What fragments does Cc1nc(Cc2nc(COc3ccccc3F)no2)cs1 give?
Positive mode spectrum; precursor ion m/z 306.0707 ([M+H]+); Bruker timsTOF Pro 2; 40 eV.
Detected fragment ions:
70.9956:148 77.0388:172 95.0296:280 97.0452:336 112.0221:999 120.0448:157 122.0409:105 125.0406:223 137.0514:185 138.0355:89 150.0355:184 167.0620:162
Collision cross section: 164.8
